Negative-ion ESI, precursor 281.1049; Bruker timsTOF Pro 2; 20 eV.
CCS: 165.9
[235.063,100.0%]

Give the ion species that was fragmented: [M-H]-. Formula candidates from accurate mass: C12H23FO2S2 (-0.6 ppm), C7H16ClFN8O (+0.8 ppm), C15H14N4O2 (+1.8 ppm), C12H15FN4O3 (-2.3 ppm), C11H20ClFN2O3 (-8.8 ppm); 25 CHNOPSFCl formulas within 10 ppm. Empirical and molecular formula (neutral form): C15H14N4O2. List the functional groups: carbamate, benzene ring, imidazole, pyrimidine. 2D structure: CCOC(=O)Nc1c(-c2ccccc2)nc2ncccn12.
